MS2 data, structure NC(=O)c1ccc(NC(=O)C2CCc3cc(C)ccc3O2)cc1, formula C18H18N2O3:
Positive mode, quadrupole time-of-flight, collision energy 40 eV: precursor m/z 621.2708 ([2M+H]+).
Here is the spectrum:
strong (>30%): 137.0717 311.1395
medium (5-30%): 147.0810
weak (<5%): 119.0856
